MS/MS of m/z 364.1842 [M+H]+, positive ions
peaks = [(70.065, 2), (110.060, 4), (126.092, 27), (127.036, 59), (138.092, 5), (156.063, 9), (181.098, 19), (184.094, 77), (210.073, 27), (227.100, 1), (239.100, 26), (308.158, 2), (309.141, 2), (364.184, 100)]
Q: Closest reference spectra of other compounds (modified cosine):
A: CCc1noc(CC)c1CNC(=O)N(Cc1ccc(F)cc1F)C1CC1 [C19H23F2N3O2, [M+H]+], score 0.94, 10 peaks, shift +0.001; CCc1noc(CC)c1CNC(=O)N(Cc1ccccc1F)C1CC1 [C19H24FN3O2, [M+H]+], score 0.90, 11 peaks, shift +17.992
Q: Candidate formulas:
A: C17H28F2NO3P (-1.6 ppm), C11H25ClF3N7O (+2.2 ppm), C10H25F3N7O2P (+2.7 ppm), C19H23F2N3O2 (+3.0 ppm), C12H20F3N9O (+7.2 ppm); 53 CHNOPSFCl formulas within 10 ppm
Q: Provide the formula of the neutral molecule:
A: C19H23F2N3O2
Q: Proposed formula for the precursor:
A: C19H24F2N3O2+
Q: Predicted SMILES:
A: CCc1noc(CC)c1CNC(=O)N(Cc1c(F)cccc1F)C1CC1
Q: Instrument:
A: Bruker timsTOF Pro 2
Q: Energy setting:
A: 20 eV
Q: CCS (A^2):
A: 182.6
